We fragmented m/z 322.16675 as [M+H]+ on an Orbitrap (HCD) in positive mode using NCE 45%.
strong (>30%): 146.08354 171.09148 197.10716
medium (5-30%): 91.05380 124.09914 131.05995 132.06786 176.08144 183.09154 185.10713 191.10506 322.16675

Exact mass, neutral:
321.1590
Precursor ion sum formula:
C18H20N5O+
Note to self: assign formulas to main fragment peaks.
197.10716 C13H13N2+; 191.10506 C10H13N3O+; 185.10713 C12H13N2+; 183.09154 C12H11N2+; 171.09148 C11H11N2+; 146.08354 C9H10N2+; 132.06786 C8H8N2+; 131.05995 C8H7N2+
Note: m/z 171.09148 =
C11H11N2+
The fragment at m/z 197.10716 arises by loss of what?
C5H7N3O
Give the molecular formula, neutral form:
C18H19N5O
What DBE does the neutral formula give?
12
Present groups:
methoxy; pyridine; piperidine; pyrimidine
Putative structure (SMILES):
COc1cc(N2CCC(c3ccc4cccnc4n3)CC2)ncn1
What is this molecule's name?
2-[1-(6-methoxypyrimidin-4-yl)piperidin-4-yl]-1,8-naphthyridine
